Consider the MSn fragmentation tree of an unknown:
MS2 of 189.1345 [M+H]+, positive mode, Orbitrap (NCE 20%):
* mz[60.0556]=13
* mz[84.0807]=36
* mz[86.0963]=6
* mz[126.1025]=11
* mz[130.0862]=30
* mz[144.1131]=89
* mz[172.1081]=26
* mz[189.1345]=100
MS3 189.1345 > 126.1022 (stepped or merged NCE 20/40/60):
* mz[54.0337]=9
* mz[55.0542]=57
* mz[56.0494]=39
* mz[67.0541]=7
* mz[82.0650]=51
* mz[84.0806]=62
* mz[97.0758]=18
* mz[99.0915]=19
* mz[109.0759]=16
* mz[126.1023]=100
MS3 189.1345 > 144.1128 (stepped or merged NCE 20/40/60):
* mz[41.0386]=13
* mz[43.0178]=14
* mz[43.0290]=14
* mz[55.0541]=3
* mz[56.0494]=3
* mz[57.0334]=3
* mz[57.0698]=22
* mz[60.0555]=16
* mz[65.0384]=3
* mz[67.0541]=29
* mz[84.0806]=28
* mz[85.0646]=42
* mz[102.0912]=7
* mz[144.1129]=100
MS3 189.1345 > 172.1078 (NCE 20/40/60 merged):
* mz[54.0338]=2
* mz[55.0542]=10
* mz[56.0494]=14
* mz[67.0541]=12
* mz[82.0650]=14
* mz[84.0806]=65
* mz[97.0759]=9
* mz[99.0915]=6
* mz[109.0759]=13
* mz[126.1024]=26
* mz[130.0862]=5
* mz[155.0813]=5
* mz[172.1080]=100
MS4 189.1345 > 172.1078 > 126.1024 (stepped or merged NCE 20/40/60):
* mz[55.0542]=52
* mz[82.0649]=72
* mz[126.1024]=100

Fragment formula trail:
C7H17N4O2+ -(CH5NO2)-> C6H12N3+
C7H17N4O2+ -(CH3NO)-> C6H14N3O+
C7H17N4O2+ -(H3N)-> C7H14N3O2+ -(CH2O2)-> C6H12N3+
{"formula": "C7H16N4O2", "np_class": "Amino acids and Peptides; Small peptides", "name": "L-Homoarginine", "smiles": "NC(N)=NCCCCC(N)C(=O)O", "main_family": "Fabaceae"}
